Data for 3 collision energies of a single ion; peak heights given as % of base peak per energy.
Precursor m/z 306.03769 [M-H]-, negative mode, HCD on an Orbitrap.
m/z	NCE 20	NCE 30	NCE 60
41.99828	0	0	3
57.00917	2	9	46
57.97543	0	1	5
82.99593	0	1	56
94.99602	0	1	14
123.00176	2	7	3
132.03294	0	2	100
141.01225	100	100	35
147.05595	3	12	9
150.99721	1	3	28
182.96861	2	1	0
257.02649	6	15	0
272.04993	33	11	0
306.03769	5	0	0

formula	C13H13N3O2S2
smiles	COc1ccc(NC(=S)NNC(=O)c2cccs2)cc1
